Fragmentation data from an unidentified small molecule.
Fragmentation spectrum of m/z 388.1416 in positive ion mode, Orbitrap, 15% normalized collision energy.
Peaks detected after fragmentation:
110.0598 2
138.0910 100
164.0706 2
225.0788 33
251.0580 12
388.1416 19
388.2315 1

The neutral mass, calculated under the [M+H]+ assumption, is 388.1416 - 1.0073 = 387.1343 Da.
Of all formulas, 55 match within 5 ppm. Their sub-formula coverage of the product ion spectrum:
C18H18FN5O4 +0.1 ppm, 100%
C15H23Cl2N7O +0.5 ppm, 100%
C19H22N3O4P -1.2 ppm, 100%
C20H22ClN3O3 -1.7 ppm, 100%
C21H17N5O3 +3.1 ppm, 100%
The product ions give C20H22ClN3O3 and C21H17N5O3 the same support; formula: C20H22ClN3O3 (-1.7 ppm, RDBE 11).
Can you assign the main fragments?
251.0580 C12H12ClN2O2+, loss of C8H11NO
225.0788 C11H14ClN2O+, loss of C9H9NO2
138.0910 C8H12NO+, loss of C12H11ClN2O2
Final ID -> CCOc1ccccc1NC(=O)NCC1CC(=O)N(c2ccc(Cl)cc2)C1 | C20H22ClN3O3
